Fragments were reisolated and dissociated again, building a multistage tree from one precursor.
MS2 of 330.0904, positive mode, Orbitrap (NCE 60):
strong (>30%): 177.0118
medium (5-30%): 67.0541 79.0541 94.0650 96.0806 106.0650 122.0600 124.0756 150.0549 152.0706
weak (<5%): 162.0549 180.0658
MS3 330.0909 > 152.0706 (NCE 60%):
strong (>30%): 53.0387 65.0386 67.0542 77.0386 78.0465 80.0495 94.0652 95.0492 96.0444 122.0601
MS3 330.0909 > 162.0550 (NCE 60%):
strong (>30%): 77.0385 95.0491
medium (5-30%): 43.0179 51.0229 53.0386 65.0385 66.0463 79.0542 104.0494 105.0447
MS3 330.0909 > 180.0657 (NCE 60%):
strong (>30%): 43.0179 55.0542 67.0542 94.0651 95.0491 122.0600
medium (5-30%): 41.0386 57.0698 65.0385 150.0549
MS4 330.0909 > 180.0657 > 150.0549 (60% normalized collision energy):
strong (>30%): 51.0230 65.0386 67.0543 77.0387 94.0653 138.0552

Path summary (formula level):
C16H16N3O3S+ -(C8H6N2OS)-> C8H10NO2+
C16H16N3O3S+ -(C7H8N2OS)-> C9H8NO2+
C16H16N3O3S+ -(C7H6N2S)-> C9H10NO3+ -(CH2O)-> C8H8NO2+
1. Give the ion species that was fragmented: [M+H]+
2. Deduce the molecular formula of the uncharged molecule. C16H15N3O3S
3. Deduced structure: O=C(Nc1ccc2ncsc2c1)c1coc(C2CCOCC2)n1
